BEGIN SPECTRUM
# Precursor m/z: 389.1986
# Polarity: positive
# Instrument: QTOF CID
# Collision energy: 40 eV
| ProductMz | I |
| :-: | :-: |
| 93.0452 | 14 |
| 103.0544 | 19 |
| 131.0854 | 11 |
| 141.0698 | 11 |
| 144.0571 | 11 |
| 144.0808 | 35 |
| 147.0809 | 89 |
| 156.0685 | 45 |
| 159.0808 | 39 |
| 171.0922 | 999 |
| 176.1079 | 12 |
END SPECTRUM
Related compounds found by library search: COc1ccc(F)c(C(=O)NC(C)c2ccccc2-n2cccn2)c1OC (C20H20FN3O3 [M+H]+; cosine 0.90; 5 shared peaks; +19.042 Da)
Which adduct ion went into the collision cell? [M+H]+
How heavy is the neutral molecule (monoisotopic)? 388.1899
What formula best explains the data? C23H24N4O2
Unsaturation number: 14
Top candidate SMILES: CC(NC(=O)N1CC=C(c2ccc(O)cc2)CC1)c1ccccc1-n1cccn1
